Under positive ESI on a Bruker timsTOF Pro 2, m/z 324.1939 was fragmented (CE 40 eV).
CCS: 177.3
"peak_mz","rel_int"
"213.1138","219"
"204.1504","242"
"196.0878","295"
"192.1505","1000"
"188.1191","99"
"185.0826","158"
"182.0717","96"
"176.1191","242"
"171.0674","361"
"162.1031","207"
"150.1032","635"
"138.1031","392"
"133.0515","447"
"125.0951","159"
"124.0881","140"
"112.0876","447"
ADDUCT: [M+H]+
FRAGMENTS: 192.1505 C11H18N3+, 150.1032 C8H12N3+, 133.0515 C6H5N4+
FORMULA: C17H21N7
RDBE: 11
SMILES: CC(C)c1n[nH]c(C2CN(c3nccnc3C#N)CC2C2CC2)n1
NAME: 3-[(3R,4R)-3-cyclopropyl-4-[3-(propan-2-yl)-1H-1,2,4-triazol-5-yl]pyrrolidin-1-yl]pyrazine-2-carbonitrile
